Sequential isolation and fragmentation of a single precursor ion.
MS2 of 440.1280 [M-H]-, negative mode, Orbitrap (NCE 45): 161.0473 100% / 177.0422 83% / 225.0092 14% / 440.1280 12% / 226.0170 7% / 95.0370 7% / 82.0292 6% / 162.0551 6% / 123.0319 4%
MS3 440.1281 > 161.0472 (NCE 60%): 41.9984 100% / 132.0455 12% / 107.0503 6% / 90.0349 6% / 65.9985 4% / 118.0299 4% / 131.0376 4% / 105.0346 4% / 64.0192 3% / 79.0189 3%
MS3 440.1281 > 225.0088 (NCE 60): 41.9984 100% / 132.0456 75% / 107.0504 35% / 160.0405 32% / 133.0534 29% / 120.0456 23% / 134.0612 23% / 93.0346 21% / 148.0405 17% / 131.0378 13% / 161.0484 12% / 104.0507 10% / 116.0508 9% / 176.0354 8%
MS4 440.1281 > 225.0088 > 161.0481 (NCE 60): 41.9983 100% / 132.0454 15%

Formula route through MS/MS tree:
C22H22N3O5S- -(C13H15N2O3S)-> C9H7NO2-
C22H22N3O5S- -(C13H15N2O)-> C9H7NO4S- -(O2S)-> C9H7NO2-
formula	C22H23N3O5S
name	7-{[2-(2,3-DIHYDRO-1H-INDOLE-1-CARBONYL)PYRROLIDIN-1-YL]SULFONYL}-6-METHYL-3,4-DIHYDRO-2H-1,4-BENZOXAZIN-3-ONE
smiles	Cc1cc2c(cc1S(=O)(=O)N1CCCC1C(=O)N1CCc3ccccc31)OCC(=O)N2
